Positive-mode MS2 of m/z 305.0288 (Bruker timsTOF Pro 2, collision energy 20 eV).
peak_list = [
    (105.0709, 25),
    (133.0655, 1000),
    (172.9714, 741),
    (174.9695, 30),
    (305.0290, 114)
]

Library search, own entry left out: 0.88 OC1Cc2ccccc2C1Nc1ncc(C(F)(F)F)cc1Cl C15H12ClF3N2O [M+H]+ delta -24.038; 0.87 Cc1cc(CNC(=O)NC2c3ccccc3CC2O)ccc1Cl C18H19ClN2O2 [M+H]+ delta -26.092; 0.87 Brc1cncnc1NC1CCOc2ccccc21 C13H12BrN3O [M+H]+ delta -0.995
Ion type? [M+H]+
Neutral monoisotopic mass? 304.0211
State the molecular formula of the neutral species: C14H13BrN2O
Suggested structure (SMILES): OC1Cc2ccccc2C1Nc1ccc(Br)cn1
